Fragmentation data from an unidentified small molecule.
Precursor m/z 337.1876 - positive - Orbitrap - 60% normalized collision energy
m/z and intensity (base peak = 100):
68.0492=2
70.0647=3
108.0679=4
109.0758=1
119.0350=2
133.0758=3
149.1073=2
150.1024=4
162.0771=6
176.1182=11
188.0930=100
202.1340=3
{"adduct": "[M+H]+", "formula": "C17H20N8", "smiles": "Cc1cc(N2CCN(c3ncnc4[nH]ncc34)CC2)nc(C2CC2)n1"}
